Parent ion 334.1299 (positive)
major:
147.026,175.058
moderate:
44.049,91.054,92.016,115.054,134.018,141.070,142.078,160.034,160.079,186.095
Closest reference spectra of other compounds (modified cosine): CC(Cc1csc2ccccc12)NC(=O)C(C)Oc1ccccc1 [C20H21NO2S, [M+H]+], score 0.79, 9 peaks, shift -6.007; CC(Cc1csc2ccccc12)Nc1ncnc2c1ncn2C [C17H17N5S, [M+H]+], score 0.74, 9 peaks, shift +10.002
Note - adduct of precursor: [M+H]+
Empirical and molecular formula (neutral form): C18H23NOS2
Fragment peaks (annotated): 186.095 C9H16NOS+, 175.058 C11H11S+, 160.079 C7H14NOS+, 160.034 C10H8S+, 147.026 C9H7S+, 134.018 C8H6S+, 92.016 C2H6NOS+, 44.049 C2H6N+
Annotation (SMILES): CC(Cc1csc2ccccc12)NC(=O)CSC1CCCC1
Instrument: Orbitrap ID-X, MSn scans merged into one pseudo-MS2
Which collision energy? merged NCE 20/30/40/60
